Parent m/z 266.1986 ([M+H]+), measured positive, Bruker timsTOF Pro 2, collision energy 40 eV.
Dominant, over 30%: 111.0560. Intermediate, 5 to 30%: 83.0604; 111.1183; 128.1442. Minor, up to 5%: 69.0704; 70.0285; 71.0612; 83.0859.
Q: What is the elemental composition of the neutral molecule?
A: C13H23N5O
Q: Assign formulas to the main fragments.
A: 128.1442 C8H18N+; 111.1183 C8H15+; 83.0859 C6H11+
Q: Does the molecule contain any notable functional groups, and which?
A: amide; primary amine
Q: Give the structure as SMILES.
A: NCCn1cc(C(=O)NCCC2CCCCC2)nn1
